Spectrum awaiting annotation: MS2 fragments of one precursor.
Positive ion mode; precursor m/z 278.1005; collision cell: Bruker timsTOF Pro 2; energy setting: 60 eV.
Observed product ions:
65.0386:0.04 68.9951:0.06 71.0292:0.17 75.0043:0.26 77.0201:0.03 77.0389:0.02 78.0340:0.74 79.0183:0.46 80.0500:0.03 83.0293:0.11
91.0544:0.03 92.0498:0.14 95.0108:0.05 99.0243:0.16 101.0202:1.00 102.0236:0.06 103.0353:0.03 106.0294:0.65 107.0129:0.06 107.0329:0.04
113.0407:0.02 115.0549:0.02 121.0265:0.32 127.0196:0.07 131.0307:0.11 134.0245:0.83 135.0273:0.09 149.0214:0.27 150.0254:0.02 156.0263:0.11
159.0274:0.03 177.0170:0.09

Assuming [M+H]+, what neutral mass results? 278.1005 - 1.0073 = 277.0932 Da.
The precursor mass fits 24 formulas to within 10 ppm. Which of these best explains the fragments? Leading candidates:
C12H14F3NO3 +2.3 ppm, 98%
C10H11N7O3 +3.2 ppm, 90%
C8H13F2N7S +4.0 ppm, 95%
C15H13F2NO2 +6.5 ppm, 95%
Discriminating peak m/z 107.0129: C12H14F3NO3 explains as C6H3O2+; C8H13F2N7S has no candidate.
We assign C12H14F3NO3, which fits the MS/MS peaks best (+2.3 ppm; RDBE = 5).
Explained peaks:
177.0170 C7H4F3O2+, loss of C5H11NO
149.0214 C6H4F3O+, loss of C6H11NO2
131.0307 C6H5F2O+, loss of C6H10FNO2
121.0265 C5H4F3+, loss of C7H11NO3
107.0129 C6H3O2+, loss of C6H12F3NO
101.0202 C5H3F2+, loss of C7H12FNO3
92.0498 C6H6N+, loss of C6H9F3O3
79.0183 C5H3O+, loss of C7H12F3NO2
78.0340 C5H4N+, loss of C7H11F3O3
Output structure Cc1cc(C(=O)N2CC(C)(CO)C2)c(C(F)(F)F)o1, formula C12H14F3NO3.
